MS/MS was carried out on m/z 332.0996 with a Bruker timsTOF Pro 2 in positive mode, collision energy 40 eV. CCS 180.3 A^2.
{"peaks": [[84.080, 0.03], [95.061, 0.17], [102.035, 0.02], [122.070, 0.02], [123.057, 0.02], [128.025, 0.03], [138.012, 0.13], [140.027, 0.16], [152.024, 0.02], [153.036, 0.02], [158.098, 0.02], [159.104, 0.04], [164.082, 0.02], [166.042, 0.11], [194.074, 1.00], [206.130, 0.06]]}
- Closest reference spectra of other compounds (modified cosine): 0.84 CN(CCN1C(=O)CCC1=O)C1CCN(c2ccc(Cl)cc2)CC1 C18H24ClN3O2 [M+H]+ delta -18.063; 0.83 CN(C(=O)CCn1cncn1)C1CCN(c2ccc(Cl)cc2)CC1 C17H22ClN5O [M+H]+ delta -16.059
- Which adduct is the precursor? [M+Na]+
- Elemental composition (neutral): C15H14F3N3O
- Major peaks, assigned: 194.074 C9H11F2NNa+
- Annotation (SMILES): CCN(C(=O)c1ccnc(C)n1)c1ccc(C(F)(F)F)cc1
